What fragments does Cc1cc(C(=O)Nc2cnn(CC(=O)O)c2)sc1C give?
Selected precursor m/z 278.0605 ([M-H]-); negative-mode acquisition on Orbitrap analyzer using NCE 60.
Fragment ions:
41.998:100[CNO-] 111.027:38[C6H7S-] 96.003:23[C5H4S-] 70.996:13 82.017:6 108.020:6[C4H2N3O-]
